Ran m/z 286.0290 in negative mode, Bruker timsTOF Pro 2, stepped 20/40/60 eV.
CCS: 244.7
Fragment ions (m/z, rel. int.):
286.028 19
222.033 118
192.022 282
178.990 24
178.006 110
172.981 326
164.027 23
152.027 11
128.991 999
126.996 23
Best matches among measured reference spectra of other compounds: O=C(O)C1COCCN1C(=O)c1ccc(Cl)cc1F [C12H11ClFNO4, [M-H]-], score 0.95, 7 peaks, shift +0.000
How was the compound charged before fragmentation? [M-H]-
Formulas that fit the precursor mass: C12H11ClFNO4 (+0.7 ppm), C10H13ClF3NOS (+1.5 ppm), C10H10FN3O4S (-4.6 ppm), C8H4F3N7O2 (-5.5 ppm); 46 CHNOPSFCl formulas within 10 ppm
Chemical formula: C12H11ClFNO4
Assigned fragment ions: 222.033 C11H9ClNO2-; 192.022 C10H7ClNO-; 178.006 C9H5ClNO-; 128.991 C6H3ClF-
Structure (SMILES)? O=C(O)C1COCCN1C(=O)c1cc(Cl)ccc1F
